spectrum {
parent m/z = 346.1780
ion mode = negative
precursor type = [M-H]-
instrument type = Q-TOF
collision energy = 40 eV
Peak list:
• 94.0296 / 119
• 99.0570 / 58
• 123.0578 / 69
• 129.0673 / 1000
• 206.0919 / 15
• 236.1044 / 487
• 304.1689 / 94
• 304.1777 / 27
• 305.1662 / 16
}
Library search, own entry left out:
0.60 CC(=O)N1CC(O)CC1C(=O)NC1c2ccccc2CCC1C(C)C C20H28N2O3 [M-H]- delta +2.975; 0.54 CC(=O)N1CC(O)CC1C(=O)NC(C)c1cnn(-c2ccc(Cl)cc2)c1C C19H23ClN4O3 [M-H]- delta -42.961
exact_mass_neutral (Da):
347.1845
What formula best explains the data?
C18H25N3O4
Fragment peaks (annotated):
304.1689 C16H22N3O3-; 236.1044 C11H14N3O3-; 129.0673 C5H9N2O2-; 123.0578 C6H7N2O-; 99.0570 C4H7N2O-; 94.0296 C5H4NO-
Structure, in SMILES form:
CC(=O)N1CCOCC1C(=O)NCc1cccnc1OC1CCCC1
